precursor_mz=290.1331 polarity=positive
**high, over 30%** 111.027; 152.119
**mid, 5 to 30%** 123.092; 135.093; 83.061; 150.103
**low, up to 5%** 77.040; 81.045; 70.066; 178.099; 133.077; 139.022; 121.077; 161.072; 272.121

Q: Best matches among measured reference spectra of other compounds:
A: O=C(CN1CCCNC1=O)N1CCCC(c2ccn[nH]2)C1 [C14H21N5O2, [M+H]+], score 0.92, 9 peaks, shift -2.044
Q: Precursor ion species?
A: [M+H]+
Q: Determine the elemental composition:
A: C15H19N3OS
Q: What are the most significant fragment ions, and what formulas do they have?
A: 152.119 C8H14N3+; 150.103 C8H12N3+; 135.093 C8H11N2+; 123.092 C7H11N2+; 111.027 C6H7S+; 83.061 C4H7N2+; 81.045 C4H5N2+
Q: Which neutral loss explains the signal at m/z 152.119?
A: C7H6OS
Q: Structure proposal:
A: C1CCN(C(=O)C(C)c2cccs2)CC1c1ccn[nH]1
Q: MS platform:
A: Bruker timsTOF Pro 2
Q: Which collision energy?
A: 40 eV
Q: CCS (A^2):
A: 161.2
